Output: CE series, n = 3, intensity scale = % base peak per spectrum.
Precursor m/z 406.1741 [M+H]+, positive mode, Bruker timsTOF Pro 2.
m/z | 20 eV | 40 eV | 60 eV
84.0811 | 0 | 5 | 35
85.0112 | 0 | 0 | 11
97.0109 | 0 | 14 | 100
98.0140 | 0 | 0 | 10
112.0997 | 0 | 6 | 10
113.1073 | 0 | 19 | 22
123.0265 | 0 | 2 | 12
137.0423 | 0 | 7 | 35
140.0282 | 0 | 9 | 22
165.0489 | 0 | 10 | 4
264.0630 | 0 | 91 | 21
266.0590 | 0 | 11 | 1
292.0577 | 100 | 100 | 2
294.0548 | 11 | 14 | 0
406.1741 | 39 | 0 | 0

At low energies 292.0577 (C13H14N3OS2+) dominates the spectrum; 97.0109 (C5H5S+) does so at high energies.
Which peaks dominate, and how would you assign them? 292.0577 C13H14N3OS2+, 264.0630 C12H14N3S2+, 165.0489 C8H9N2S+, 140.0282 C5H6N3S+, 113.1073 C6H13N2+, 112.0997 C6H12N2+, 97.0109 C5H5S+, 85.0112 C4H5S+. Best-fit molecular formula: C19H27N5OS2. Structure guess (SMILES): CCN1CCN(C(=O)C(C)Sc2nnc(Cc3cccs3)n2C2CC2)CC1.
